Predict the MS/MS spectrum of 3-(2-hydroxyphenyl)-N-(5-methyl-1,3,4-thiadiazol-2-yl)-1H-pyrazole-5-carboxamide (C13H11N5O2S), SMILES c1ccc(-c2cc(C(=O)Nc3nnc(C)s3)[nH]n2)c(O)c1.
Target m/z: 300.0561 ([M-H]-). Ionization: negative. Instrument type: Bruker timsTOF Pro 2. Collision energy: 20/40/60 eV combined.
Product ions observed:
mz,intensity,formula
227.058,100,
300.056,97,C13H10N5O2S-
159.057,44,C9H7N2O-
118.030,29,
157.030,12,
129.035,12,
184.052,11,C10H6N3O-
114.013,10,C3H4N3S-
131.050,5,
257.050,3,
